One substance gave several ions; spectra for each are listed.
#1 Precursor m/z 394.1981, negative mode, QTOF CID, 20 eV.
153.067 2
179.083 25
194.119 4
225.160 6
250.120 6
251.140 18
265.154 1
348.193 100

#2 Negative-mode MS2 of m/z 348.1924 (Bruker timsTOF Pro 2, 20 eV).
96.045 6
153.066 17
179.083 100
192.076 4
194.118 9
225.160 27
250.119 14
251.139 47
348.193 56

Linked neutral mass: 349.1999 from 394.1981 as [M+HCOO]-; 349.1997 from 348.1924 as [M-H]-
formula	C18H27N3O4
fragments	from the [M-H]- precursor, 251.139 C13H19N2O3-, 250.119 C12H16N3O3-, 225.160 C12H21N2O2-, 179.083 C9H11N2O2-, 153.066 C7H9N2O2-
smiles	Cc1ccc(N2CCN(C(=O)C(C)NC(=O)CC(C)(C)C)CC2=O)o1
